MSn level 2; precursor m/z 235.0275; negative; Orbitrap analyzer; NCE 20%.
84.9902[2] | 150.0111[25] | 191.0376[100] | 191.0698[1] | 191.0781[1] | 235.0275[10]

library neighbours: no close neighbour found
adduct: [M-H]-
candidate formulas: C8H13Cl2F3 (+0.6 ppm), C5H10F2O8 (+1.7 ppm), C11H9ClN2O2 (-2.0 ppm), C8H12O6S (-2.9 ppm), C6H6F2N4O4 (-4.0 ppm); 11 CHNOPSFCl formulas within 5 ppm
formula: C11H9ClN2O2
fragments: 191.0376 C10H8ClN2-
neutral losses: CO2 (carbon dioxide) to 191.0376
smiles: Cc1nn(-c2ccc(Cl)cc2)cc1C(=O)O
name: 1-(4-chlorophenyl)-3-methyl-1H-pyrazole-4-carboxylic acid
